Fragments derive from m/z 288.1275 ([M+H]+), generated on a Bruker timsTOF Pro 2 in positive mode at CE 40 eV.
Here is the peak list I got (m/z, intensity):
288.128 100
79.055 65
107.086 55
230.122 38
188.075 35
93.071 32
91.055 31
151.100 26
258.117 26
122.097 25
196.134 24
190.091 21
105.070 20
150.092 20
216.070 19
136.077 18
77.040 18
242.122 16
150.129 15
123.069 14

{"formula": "C13H21NO4S", "smiles": "CC1(C(=O)N2CCCC3(CCS(=O)(=O)C3)C2)COC1"}
